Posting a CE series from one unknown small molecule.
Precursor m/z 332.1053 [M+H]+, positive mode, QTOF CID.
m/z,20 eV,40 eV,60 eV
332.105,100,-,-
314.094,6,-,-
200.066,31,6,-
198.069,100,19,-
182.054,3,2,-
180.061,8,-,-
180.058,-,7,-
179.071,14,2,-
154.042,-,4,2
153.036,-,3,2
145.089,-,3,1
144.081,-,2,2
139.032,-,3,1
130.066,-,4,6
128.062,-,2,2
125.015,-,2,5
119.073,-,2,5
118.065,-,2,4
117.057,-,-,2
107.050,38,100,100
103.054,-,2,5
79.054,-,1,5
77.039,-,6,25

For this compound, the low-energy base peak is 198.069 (C10H13ClNO+) and the high-energy base peak is 107.050 (C7H7O+).
{"fragments": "198.069 C10H13ClNO+, 179.071 C10H11O3+, 107.050 C7H7O+, 77.039 C6H5+", "formula": "C18H18ClNO3", "smiles": "O=C(Cc1ccc(O)cc1)N1CCOC(c2cccc(Cl)c2)C1"}
